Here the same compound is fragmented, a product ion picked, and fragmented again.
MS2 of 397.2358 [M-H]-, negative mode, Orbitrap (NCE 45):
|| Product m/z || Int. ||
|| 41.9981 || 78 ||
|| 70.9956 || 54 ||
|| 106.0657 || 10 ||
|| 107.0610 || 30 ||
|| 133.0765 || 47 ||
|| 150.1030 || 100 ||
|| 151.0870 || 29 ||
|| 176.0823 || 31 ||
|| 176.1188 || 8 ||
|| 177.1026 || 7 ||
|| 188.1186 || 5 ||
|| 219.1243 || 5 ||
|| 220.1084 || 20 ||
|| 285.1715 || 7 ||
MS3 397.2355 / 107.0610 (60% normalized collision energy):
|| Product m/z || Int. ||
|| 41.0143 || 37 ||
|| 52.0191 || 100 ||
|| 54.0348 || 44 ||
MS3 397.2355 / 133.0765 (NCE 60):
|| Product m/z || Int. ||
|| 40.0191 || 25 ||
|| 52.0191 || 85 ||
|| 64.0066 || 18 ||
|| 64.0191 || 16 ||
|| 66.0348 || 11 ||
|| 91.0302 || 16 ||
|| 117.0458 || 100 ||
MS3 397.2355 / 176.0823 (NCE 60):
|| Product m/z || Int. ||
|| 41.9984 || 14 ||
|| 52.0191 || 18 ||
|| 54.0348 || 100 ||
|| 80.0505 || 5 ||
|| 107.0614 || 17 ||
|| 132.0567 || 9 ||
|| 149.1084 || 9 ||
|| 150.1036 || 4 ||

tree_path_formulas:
C21H29N6O2-, minus C15H22N4O2 gives C6H7N2-
C21H29N6O2-, minus C13H20N4O2 gives C8H9N2-
C21H29N6O2-, minus C12H19N3O gives C9H10N3O-
1. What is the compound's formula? C21H30N6O2
2. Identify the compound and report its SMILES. Cc1cc(N2CCN(C(=O)c3n[nH]c4c3CC(C)OC4C)CC2)nc(C(C)C)n1
